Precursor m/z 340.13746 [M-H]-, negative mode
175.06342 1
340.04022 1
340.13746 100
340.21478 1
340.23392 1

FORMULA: C20H23NO2S
PRECURSOR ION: C20H22NO2S-
INSTRUMENT: Orbitrap ID-X
COLLISION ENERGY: NCE 20
